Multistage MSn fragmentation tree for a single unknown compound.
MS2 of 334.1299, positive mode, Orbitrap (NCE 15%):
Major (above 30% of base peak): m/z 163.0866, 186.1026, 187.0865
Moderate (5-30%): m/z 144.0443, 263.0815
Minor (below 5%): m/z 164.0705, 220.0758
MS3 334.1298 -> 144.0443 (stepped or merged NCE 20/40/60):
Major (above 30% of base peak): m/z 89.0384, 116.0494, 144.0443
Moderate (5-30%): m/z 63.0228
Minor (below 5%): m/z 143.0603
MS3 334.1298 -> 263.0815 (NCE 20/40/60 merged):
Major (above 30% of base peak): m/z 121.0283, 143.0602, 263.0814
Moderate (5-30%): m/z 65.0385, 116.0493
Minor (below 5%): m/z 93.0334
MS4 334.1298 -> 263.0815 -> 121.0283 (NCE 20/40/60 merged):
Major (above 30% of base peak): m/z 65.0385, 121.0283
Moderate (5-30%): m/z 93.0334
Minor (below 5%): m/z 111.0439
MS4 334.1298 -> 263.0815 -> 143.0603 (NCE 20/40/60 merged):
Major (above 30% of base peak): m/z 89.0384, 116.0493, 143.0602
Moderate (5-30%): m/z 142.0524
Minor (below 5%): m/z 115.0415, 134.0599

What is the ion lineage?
C18H16N5O2+ -(C9H10N4O)-> C9H6NO+
{"adduct": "[M+H]+", "formula": "C18H15N5O2", "smiles": "O=C(NCCn1nnc2ccccc2c1=O)c1c[nH]c2ccccc12"}
